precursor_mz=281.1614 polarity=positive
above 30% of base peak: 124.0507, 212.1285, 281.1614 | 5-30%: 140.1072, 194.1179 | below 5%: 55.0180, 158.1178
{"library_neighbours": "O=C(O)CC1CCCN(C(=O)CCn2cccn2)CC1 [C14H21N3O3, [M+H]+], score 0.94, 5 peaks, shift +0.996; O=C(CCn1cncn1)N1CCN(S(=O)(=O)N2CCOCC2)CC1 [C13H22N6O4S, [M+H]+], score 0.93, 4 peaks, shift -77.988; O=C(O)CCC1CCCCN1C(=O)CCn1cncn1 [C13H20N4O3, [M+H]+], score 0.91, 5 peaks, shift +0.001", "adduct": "[M+H]+", "neutral_mass": "280.1535", "formula": "C13H20N4O3", "precursor_ion": "C13H21N4O3+", "smiles": "O=C(O)CCC1CCCN(C(=O)CCn2cncn2)C1", "instrument": "Orbitrap ID-X", "collision_energy": "NCE 20%"}
